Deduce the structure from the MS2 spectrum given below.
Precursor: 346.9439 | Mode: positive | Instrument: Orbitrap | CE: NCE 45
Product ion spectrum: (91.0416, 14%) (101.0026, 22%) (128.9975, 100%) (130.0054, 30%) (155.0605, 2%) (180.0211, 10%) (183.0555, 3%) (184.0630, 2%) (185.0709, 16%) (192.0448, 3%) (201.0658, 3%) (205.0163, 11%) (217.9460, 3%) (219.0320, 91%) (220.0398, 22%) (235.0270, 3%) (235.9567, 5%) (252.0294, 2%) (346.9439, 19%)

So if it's [M+H]+, the molecule itself is 346.9439 - 1.0073 = 345.9366 Da.
Elemental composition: C11H8ClIN2O, -1.1 ppm, RDBE 8.
Here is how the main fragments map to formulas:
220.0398 C11H9ClN2O+, loss of an iodine radical (I)
219.0320 C11H8ClN2O+, loss of hydrogen iodide (HI)
185.0709 C11H9N2O+, loss of ClI
130.0054 C5H5ClNO+, loss of C6H4IN
128.9975 C5H4ClNO+, loss of C6H5IN
Everything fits Cc1nc(I)ccc1Oc1ccnc(Cl)c1, a C11H8ClIN2O molecule.
